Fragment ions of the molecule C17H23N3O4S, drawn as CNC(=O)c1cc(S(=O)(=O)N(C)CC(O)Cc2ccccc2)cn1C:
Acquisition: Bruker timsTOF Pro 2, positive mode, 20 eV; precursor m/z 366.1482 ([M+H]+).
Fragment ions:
117.0709 | 4; 121.0775 | 2; 139.0875 | 3; 148.1131 | 13; 153.0670 | 4; 187.0540 | 3; 201.0336 | 100; 203.0310 | 6
232.0758 | 4; 241.1343 | 3; 244.0756 | 38; 246.0728 | 2; 291.1158 | 5; 348.1379 | 12; 366.1484 | 5
Collision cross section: 183.8
